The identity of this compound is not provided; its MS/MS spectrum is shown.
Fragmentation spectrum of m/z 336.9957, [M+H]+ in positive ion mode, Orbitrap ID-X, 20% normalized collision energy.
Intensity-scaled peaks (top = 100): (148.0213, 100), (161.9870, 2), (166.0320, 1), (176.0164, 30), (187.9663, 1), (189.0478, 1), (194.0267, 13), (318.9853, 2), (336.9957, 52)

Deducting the [M+H]+ adduct from the precursor gives 336.9957 - 1.0073 = 335.9884 Da.
5 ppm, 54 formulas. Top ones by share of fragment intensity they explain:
C14H10ClN2O2PS -1.5 ppm, 100%
C8H9ClF3N2O5P -1.6 ppm, 99%
C15H10Cl2N2OS -2.0 ppm, 100%
C9H7F2N4O4PS -2.8 ppm, 99%
C10H7ClF2N4O3S -3.3 ppm, 99%
Coverage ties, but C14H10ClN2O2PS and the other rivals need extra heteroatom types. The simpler C15H10Cl2N2OS is right (-2.0 ppm; RDBE 11).
So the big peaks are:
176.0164 C9H6NOS+, loss of C6H5Cl2N
148.0213 C8H6NS+, loss of C7H5Cl2NO
These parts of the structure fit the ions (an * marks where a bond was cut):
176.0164 *C(=O)Cc1nc2ccccc2s1
148.0213 *Cc1nc2ccccc2s1
Structure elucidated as c1(CC(=O)Nc2c(Cl)cccc2Cl)nc2ccccc2s1; its formula is C15H10Cl2N2OS.
